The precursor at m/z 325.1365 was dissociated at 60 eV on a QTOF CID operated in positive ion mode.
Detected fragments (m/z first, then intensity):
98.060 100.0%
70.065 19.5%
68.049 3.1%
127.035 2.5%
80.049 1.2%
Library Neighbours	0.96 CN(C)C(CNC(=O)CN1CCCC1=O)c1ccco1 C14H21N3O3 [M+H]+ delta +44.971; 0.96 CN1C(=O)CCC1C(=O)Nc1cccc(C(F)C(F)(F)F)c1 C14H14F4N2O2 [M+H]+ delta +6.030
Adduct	[M+H]+
Formula	C16H18F2N2O3
Fragments	98.060 C5H8NO+; 70.065 C4H8N+; 68.049 C4H6N+
Smiles	C1(c2ccc(F)c(F)c2)CN(C(=O)C2CCC(=O)N2C)CCO1
